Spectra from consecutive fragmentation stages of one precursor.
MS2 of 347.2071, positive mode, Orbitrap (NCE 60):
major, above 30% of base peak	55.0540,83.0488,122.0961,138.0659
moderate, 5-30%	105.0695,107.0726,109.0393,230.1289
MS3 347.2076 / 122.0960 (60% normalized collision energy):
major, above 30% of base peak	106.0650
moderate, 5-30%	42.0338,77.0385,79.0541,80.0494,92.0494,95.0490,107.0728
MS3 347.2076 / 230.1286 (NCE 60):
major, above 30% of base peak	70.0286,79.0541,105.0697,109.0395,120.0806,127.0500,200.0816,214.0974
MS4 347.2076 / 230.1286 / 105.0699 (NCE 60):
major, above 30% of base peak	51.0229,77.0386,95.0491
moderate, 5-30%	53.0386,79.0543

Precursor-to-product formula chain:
C18H27N4O3+, minus C10H15N3O3 gives C8H12N+
C18H27N4O3+, minus C5H11NO2 gives C13H16N3O+, minus C5H7N3O gives C8H9+
adduct: [M+H]+
formula: C18H26N4O3
smiles: COc1ccnc(NCC23CC(NC(=O)C4CC4C)(C2)C(C)(C)O3)n1
